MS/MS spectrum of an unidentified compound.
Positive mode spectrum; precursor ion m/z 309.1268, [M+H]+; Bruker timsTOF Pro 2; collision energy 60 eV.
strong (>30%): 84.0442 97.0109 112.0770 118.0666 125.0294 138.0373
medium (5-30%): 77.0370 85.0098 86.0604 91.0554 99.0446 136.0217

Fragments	138.0373 C7H8NS+, 125.0294 C6H7NS+, 112.0770 C6H10NO+, 97.0109 C5H5S+, 84.0442 C4H6NO+
Formula	C15H20N2O3S
Smiles	CCN1CC(C(=O)N2CCOC(c3cccs3)C2)CC1=O
